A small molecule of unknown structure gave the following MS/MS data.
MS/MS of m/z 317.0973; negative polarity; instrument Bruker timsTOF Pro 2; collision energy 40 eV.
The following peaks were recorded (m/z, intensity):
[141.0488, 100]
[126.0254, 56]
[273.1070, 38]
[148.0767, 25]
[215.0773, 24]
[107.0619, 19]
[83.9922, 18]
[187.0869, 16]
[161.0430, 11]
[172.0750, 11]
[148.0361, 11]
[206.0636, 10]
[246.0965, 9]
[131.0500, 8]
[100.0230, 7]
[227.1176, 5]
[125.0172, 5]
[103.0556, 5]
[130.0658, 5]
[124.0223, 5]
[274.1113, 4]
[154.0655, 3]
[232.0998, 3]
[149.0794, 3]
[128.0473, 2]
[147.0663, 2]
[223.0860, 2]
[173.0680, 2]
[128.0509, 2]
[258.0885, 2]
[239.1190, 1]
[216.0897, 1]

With [M-H]- as the ion type, we get M = 317.0973 + 1.0073 = 318.1046.
Candidate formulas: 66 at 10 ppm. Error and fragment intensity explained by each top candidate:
C13H19FN2O4S -1.2 ppm, 98%
C16H18N2O3S +2.4 ppm, 97%
C12H17F2N4O2P -3.6 ppm, 93%
C10H19N6O2PS +5.6 ppm, 99%
Tied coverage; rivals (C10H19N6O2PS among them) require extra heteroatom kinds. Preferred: C16H18N2O3S, +2.4 ppm, RDBE 9.
MS2 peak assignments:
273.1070 C15H17N2OS-, loss of carbon dioxide (CO2)
148.0767 C9H10NO-, loss of C7H7NO2S
141.0488 C6H9N2S-, loss of C10H8O3
126.0254 C5H6N2S-, loss of C11H11O3
83.9922 C3H2NS-, loss of C13H15NO3
Note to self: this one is CC(C)(NC(=O)CCc1ccc(C(=O)O)cc1)c1nccs1, C16H18N2O3S.
